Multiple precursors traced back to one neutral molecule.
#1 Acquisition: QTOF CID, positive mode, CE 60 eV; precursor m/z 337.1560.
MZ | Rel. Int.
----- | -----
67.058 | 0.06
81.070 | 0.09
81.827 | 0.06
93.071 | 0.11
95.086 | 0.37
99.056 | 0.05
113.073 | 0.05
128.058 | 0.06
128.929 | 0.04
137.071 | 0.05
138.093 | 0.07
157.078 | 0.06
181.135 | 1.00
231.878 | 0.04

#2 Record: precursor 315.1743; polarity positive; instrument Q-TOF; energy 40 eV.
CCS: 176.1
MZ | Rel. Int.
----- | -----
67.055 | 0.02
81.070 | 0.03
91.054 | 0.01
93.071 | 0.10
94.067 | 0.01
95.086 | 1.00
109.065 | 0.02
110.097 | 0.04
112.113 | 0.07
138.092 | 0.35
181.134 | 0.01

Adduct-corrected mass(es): 314.1668 from 337.1560 as [M+Na]+, 314.1670 from 315.1743 as [M+H]+.
Q: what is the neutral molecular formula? C15H26N2O3S. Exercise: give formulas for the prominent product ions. from the [M+Na]+ precursor, 181.135 C10H17N2O+, 99.056 C4H7N2O+, 95.086 C7H11+, 93.071 C7H9+, 81.070 C6H9+. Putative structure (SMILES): O=C(NCCS(=O)(=O)CC1CCC1)N1CC2CCCC2C1.
